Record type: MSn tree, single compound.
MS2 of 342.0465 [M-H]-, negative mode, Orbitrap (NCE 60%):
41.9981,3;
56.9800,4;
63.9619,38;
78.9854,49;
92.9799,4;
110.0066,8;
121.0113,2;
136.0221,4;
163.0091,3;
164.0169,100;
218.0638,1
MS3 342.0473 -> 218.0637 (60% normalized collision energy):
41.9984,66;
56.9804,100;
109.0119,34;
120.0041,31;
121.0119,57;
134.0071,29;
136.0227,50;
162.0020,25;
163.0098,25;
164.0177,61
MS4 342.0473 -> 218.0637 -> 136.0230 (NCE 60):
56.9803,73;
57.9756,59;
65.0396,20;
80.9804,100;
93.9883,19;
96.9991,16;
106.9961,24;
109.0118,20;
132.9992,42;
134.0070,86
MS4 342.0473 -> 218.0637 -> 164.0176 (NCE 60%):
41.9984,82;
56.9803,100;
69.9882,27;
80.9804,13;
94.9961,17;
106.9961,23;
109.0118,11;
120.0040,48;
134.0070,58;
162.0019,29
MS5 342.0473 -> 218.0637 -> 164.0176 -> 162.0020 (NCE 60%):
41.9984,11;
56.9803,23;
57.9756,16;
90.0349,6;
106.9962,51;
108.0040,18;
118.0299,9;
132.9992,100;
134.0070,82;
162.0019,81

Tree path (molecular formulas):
C14H16NO5S2- -(C2H4O4S)-> C12H12NOS- -(C4H6)-> C8H6NOS- -(H2)-> C8H4NOS-
1. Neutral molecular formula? C14H17NO5S2
2. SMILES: O=C(O)C1(C(=O)NCc2ccc(S(C)(=O)=O)s2)CC=CCC1
